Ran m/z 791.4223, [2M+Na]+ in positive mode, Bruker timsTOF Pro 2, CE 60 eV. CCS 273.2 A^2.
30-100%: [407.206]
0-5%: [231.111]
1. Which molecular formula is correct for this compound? C21H28N4O3
2. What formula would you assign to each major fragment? 407.206 C21H28N4NaO3+
3. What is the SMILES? CCCn1c(=O)n(CCC(=O)N2CCCC2C(=O)NC2CC2)c2ccccc21
